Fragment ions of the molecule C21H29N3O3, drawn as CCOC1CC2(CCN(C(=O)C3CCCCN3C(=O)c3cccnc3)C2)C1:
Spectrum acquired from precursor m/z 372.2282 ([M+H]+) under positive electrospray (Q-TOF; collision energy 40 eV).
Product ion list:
TALL | 106.0294 [C6H4NO+]	189.1027 [C11H13N2O+]
MEDIUM | 78.0345 [C5H4N+]
SHORT | 217.0977 [C12H13N2O2+]
Ion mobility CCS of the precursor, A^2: 200.1
